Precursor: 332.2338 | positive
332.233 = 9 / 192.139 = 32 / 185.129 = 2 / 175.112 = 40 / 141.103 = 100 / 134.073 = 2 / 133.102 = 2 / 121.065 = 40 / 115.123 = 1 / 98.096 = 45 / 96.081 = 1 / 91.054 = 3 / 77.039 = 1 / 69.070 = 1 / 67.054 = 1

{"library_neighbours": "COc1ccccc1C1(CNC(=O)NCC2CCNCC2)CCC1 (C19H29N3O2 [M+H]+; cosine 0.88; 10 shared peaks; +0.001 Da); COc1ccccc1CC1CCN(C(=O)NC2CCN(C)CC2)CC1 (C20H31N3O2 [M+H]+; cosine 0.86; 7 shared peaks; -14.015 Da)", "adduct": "[M+H]+", "formula": "C19H29N3O2", "fragments": "175.112 C12H15O+; 141.103 C7H13N2O+; 98.096 C6H12N+", "smiles": "COc1ccc(C2(CNC(=O)NCC3CCNCC3)CCC2)cc1", "instrument": "Bruker timsTOF Pro 2", "collision_energy": "stepped 20/40/60 eV", "ccs": "178.9"}
